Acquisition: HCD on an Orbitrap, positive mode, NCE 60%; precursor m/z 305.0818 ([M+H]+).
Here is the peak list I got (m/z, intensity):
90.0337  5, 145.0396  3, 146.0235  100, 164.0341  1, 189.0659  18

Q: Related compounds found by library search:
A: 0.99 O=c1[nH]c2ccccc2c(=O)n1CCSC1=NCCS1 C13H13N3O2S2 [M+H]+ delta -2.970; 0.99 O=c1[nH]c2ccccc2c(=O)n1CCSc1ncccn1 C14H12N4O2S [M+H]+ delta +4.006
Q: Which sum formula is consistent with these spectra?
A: C12H12N6O2S
Q: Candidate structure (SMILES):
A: Cn1nnnc1SCCn1c(=O)[nH]c2ccccc2c1=O
